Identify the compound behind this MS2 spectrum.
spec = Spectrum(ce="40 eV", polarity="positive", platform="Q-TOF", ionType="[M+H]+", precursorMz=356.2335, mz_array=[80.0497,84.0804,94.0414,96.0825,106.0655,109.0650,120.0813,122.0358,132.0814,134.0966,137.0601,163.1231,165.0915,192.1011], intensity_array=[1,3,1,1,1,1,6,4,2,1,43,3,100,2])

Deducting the [M+H]+ adduct from the precursor gives 356.2335 - 1.0073 = 355.2262 Da.
Taking C21H29N3O2 from the 29 candidates at 10 ppm (+0.7 ppm error, RDBE 9).
Key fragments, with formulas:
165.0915 C10H13O2+, loss of C11H17N3
137.0601 C8H9O2+, loss of C13H21N3
120.0813 C8H10N+, loss of C13H20N2O2
84.0804 C5H10N+, loss of C16H20N2O2
Annotated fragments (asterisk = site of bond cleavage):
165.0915 *Cc1ccc(OC)c(OCC)c1
84.0804 *C1CCN(C)C1*
The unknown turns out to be [(3-ethoxy-4-methoxyphenyl)methyl]({[(2R,3S)-1-methyl-2-(pyridin-3-yl)pyrrolidin-3-yl]methyl})amine; its formula is C21H29N3O2 and its SMILES is CCOc1cc(CNCC2CCN(C)C2c2cccnc2)ccc1OC.
